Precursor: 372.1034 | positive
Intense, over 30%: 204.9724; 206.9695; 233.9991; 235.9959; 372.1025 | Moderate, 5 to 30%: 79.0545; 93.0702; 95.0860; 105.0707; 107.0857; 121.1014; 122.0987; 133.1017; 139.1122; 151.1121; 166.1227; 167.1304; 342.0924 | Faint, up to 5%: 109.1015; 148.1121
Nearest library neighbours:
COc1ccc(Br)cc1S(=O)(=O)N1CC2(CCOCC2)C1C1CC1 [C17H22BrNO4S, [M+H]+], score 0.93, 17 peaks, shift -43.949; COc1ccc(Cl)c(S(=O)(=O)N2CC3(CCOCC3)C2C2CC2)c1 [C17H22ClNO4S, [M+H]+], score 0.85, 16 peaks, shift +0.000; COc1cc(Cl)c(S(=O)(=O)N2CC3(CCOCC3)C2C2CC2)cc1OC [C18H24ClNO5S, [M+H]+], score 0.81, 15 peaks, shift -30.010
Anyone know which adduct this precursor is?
[M+H]+
Monoisotopic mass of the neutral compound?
371.0958
Q: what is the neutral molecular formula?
C17H22ClNO4S
Assigned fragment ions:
233.9991 C8H9ClNO3S+; 204.9724 C7H6ClO3S+; 167.1304 C10H17NO+; 151.1121 C10H15O+; 121.1014 C9H13+
Putative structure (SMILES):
COc1cc(Cl)ccc1S(=O)(=O)N1CC2(CCOCC2)C1C1CC1
Which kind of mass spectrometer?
Bruker timsTOF Pro 2
CE:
20 eV
Collision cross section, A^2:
180.7
